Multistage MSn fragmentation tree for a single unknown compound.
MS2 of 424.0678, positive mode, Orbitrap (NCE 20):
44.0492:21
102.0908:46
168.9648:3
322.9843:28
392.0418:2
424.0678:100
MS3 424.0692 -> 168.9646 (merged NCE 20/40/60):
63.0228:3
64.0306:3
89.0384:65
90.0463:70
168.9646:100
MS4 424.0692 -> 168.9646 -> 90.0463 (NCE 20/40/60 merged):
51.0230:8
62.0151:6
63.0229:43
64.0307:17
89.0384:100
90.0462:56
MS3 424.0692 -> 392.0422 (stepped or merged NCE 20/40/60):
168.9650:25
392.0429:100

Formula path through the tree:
C18H23BrN3O2S+ -(C11H17N3O2S)-> C7H6Br+ -(Br)-> C7H6+
C18H23BrN3O2S+ -(CH4O)-> C17H19BrN3OS+
Q: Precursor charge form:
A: [M+H]+
Q: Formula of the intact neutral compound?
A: C18H22BrN3O2S
Q: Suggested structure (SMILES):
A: C(CCOC)N1CCc2[nH]c(SCc3cccc(Br)c3)nc(=O)c2C1
